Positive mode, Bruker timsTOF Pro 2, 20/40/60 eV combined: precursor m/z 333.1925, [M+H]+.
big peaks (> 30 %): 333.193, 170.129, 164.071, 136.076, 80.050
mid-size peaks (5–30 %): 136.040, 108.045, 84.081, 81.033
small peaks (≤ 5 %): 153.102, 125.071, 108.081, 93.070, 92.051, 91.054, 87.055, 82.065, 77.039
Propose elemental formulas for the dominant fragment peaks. 170.129 C8H16N3O+; 164.071 C9H10NO2+; 136.076 C8H10NO+. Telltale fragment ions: 84.081 = tetrahydropyridinium (piperidine type). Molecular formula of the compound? C17H24N4O3. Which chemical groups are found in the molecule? amide, urea, pyridine, piperidine. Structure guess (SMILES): CCOc1cccc(CC(=O)N2CCC(N3CCNC3=O)CC2)n1.
